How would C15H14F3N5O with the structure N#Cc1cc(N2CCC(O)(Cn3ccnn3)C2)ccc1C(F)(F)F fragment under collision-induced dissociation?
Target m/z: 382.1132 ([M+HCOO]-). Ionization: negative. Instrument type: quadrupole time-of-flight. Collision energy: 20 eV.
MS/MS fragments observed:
m/z 68.025; 14 / 82.029; 4 / 170.022; 3 / 225.028; 8 / 253.059; 80 / 308.075; 12 / 318.095; 2 / 336.108; 100 / 382.112; 39.
CCS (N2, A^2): 180.9
